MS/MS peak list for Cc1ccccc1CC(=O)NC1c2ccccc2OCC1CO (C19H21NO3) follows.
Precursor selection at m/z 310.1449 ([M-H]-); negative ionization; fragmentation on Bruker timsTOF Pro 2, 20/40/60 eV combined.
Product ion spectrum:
strong (>30%): 93.0352 [C6H5O-] 118.0297 [C7H4NO-] 120.0460 [C7H6NO-] 148.0402 [C8H6NO2-] 310.1458 [C19H20NO3-]
medium (5-30%): 105.0715 [C8H9-] 148.0772 [C9H10NO-] 252.1033 [C16H14NO2-]
CCS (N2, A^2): 173.9
